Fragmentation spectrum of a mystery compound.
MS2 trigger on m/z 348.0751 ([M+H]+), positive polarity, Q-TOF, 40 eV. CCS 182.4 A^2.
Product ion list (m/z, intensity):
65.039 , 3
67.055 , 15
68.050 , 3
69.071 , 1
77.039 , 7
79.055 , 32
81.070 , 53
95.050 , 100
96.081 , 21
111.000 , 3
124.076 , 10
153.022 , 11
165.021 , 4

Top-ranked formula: C16H14ClN3O4. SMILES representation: O=C1OC2(CCCC2)C(=O)N1Cc1nc(-c2ccc(Cl)cc2)no1.
